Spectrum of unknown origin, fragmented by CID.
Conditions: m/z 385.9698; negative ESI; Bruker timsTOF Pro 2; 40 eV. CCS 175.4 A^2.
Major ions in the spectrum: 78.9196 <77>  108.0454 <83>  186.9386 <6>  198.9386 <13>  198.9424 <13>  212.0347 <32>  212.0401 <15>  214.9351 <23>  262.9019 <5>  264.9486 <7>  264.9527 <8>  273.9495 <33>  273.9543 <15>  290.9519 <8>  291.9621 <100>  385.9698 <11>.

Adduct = [M-H]-
Neutral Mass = 386.9776
Diagnostic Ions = 78.9196 = bromide
Formula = C14H14BrNO5S
Rdbe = 8
Smiles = COc1cc(S(=O)(=O)Nc2cccc(O)c2)c(OC)cc1Br
